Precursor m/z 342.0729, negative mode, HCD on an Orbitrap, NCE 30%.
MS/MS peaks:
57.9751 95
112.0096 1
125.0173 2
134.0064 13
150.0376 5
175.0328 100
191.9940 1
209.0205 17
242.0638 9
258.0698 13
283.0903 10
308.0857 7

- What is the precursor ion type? [M-H]-
- Write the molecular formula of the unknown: C17H17N3OS2
- SMILES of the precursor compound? CC1=C(C(=O)Nc2ccccc2C)C(c2cccs2)NC(=S)N1
